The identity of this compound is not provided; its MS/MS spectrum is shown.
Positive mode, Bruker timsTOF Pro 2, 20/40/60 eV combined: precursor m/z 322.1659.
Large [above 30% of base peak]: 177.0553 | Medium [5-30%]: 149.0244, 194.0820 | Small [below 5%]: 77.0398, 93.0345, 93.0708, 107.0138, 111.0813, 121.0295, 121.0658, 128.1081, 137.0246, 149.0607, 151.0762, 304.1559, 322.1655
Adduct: [M+H]+
Formula: C17H23NO5
Smiles: c1c(C(=O)NC(C)(CC(=O)O)C(C)C)ccc2c1OCCCO2
